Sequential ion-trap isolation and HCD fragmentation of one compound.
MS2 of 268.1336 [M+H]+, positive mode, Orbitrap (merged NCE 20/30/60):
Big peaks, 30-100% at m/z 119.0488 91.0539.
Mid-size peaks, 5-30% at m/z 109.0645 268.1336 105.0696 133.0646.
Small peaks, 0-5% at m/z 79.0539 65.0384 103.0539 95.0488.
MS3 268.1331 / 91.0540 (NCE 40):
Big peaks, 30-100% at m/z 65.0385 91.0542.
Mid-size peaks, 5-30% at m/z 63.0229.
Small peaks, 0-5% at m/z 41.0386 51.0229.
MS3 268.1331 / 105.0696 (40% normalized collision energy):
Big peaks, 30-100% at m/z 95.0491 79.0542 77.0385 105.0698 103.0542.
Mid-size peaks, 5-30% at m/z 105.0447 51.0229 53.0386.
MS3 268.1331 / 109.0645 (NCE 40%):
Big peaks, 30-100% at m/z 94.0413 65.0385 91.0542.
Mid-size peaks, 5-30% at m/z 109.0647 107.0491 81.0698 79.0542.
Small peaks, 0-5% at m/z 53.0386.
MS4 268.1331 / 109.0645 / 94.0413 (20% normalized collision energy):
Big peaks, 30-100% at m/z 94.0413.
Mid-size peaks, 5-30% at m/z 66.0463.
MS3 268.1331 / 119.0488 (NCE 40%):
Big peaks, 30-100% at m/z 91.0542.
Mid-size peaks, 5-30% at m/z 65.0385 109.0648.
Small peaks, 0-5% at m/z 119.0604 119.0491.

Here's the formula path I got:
C17H18NO2+, minus C10H11NO2 gives C7H7+
C17H18NO2+, minus C9H9NO2 gives C8H9+
C17H18NO2+, minus C10H9NO gives C7H9O+, minus CH3 gives C6H6O+
C17H18NO2+, minus C9H11NO gives C8H7O+
FORMULA	C17H17NO2
SMILES	Cc1cccc(C(=O)NC2COc3ccccc3C2)c1
